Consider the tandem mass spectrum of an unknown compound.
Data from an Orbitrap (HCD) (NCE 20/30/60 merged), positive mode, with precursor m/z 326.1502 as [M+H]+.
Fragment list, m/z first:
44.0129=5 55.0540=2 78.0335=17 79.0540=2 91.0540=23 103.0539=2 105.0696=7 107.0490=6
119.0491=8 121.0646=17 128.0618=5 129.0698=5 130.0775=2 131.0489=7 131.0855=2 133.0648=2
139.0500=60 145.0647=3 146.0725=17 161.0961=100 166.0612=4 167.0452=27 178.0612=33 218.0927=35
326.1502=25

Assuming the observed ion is [M+H]+, M is 326.1502 - 1.0073 = 325.1429 Da.
Within 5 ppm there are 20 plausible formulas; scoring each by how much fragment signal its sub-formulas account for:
C18H19N3O3 +0.9 ppm, 100%
C15H20FN3O4 -2.6 ppm, 100%
C13H20ClN7O +3.5 ppm, 93%
C12H20N7O2P +4.0 ppm, 93%
Candidate C18H19N3O3 preferred (+0.9 ppm, RDBE 11); candidates such as C15H20FN3O4 achieve the same coverage only with more heteroatom kinds.
With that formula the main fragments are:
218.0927 C11H12N3O2+, loss of C7H8O
178.0612 C8H8N3O2+, loss of C10H12O
161.0961 C11H13O+, loss of C7H7N3O2
146.0725 C10H10O+, loss of C8H10N3O2
121.0646 C8H9O+, loss of C10H11N3O2
91.0540 C7H7+, loss of C11H13N3O3; benzyl/tropylium
78.0335 C5H4N+, loss of C13H16N2O3
Record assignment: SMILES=COc1ccc(C2CCN(C(=O)c3ccc(C(N)=O)cn3)C2)cc1; formula=C18H19N3O3
